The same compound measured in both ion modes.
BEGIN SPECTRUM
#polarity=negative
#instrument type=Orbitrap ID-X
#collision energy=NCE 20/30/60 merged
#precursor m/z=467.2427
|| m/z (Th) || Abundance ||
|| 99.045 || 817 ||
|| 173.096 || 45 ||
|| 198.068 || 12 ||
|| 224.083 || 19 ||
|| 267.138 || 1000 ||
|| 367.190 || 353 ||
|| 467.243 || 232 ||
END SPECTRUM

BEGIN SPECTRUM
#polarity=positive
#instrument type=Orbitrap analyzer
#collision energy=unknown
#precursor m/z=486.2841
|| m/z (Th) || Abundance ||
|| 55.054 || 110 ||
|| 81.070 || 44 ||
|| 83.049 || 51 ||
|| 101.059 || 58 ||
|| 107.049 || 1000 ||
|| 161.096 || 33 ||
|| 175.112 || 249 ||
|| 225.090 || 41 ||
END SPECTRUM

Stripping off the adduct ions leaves 468.2500 from 467.2427 as [M-H]-, 468.2503 from 486.2841 as [M+NH4]+.
Q: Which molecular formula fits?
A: C28H36O6
Q: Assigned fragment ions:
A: from the [M-H]- precursor, 367.190 C23H27O4-; 267.138 C18H19O2-; 173.096 C12H13O-; 99.045 C5H7O2-
Q: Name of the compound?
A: clinofibrate
Q: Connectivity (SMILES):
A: CCC(C)(Oc1ccc(C2(c3ccc(OC(C)(CC)C(=O)O)cc3)CCCCC2)cc1)C(=O)O
